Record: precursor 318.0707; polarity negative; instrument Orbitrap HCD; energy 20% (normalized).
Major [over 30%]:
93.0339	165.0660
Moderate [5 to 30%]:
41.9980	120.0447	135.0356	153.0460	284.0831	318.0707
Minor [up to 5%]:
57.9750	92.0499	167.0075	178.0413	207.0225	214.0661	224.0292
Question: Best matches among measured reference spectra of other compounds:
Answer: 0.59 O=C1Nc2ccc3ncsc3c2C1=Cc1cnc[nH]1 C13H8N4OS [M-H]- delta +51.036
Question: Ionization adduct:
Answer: [M-H]-
Question: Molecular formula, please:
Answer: C15H14FN3O2S
Question: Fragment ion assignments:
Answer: 167.0075 C7H4FN2S-; 165.0660 C8H9N2O2-; 120.0447 C7H6NO-; 93.0339 C6H5O-; 41.9980 CNO-
Question: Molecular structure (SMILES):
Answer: O=C(COc1ccccc1)NNC(=S)Nc1ccc(F)cc1
